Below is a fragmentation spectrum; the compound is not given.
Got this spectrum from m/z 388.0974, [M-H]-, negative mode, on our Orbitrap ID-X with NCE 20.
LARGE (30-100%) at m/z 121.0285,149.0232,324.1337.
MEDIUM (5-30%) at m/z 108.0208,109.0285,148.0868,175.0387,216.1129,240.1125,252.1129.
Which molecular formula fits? C18H19N3O5S
Functional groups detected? amide, aniline nitrogen, sulfonamide, benzene ring
Connectivity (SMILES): CC1Oc2ccccc2OC1C(=O)Nc1ccc2c(c1)N(C)S(=O)(=O)N2C
